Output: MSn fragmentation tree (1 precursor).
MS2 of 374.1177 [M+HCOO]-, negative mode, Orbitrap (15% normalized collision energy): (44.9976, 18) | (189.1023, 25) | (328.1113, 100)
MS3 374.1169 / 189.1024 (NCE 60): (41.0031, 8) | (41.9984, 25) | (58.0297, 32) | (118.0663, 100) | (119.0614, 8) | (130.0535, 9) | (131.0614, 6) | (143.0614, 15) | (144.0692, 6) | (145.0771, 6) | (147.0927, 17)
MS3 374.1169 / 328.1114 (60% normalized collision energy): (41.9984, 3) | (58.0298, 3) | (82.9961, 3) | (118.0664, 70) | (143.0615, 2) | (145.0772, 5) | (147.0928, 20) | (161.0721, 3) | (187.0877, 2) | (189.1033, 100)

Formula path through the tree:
C18H20N3O4S-, minus C7H7NO3S gives C11H13N2O-
C18H20N3O4S-, minus CH2O2 gives C17H18N3O2S-
Q: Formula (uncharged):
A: C17H19N3O2S
Q: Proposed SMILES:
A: CC(=O)N1CCc2ccc(NC(=O)NCc3cccs3)cc2C1
